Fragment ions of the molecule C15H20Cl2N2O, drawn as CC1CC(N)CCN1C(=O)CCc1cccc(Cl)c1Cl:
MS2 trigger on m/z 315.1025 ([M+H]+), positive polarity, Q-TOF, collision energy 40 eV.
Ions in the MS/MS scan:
mass/charge | Rel. Int.
98.097 | 0.93
101.039 | 0.05
102.047 | 0.07
115.123 | 0.05
137.016 | 0.27
158.976 | 0.08
172.992 | 1.00
CCS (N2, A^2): 167.4
